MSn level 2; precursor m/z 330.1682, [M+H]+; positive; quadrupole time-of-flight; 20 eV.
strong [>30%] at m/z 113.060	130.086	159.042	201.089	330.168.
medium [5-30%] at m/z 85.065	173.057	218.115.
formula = C17H22F3NO2
smiles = CC(C)C(NC(=O)C1CCOCC1)c1cccc(C(F)(F)F)c1
